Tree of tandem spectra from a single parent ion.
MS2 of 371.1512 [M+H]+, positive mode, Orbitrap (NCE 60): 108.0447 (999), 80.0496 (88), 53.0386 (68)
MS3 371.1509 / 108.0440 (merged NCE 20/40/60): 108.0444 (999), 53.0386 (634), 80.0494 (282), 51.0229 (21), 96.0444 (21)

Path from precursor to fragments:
C19H20FN4O3+, minus C13H14FN3O2 gives C6H6NO+
So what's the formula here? C19H19FN4O3
Output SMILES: Cn1cccc1C(=O)N1CCC(n2c(=O)[nH]c3ccc(F)cc3c2=O)CC1
